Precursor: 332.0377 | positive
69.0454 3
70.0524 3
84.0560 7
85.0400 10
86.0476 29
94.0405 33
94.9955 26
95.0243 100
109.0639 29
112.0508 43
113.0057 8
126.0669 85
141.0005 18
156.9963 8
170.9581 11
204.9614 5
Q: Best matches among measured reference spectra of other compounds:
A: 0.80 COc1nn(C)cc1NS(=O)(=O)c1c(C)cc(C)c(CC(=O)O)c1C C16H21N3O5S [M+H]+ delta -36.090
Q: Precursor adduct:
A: [M+H]+
Q: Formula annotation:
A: C11H13N3O5S2
Q: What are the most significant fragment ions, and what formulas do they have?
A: 170.9581 C6H3O2S2+; 141.0005 C6H5O2S+; 126.0669 C5H8N3O+; 113.0057 C5H5OS+; 112.0508 C4H6N3O+; 95.0243 C4H3N2O+; 94.9955 C5H3S+; 94.0405 C4H4N3+
Q: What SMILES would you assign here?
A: COc1nn(C)cc1NS(=O)(=O)c1cc(C)c(C(=O)O)s1
Q: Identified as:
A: 5-[(3-methoxy-1-methyl-1H-pyrazol-4-yl)sulfamoyl]-3-methylthiophene-2-carboxylic acid
Q: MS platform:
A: Bruker timsTOF Pro 2
Q: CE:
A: 40 eV
Q: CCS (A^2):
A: 171.0
